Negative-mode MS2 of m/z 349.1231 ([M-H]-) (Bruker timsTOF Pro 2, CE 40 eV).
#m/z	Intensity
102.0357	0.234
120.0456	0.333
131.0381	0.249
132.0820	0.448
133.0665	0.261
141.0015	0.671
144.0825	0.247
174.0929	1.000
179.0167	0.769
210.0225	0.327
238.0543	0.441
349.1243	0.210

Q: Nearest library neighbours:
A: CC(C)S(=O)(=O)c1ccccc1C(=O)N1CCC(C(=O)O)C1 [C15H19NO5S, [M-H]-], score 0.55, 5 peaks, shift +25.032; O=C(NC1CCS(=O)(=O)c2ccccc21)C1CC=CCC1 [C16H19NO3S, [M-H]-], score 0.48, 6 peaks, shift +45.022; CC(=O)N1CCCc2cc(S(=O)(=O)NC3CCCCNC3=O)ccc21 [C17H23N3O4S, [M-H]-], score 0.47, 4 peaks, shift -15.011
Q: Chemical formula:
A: C17H22N2O4S
Q: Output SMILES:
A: O=C1CCCCC(CC(=O)NC2CCS(=O)(=O)c3ccccc32)N1
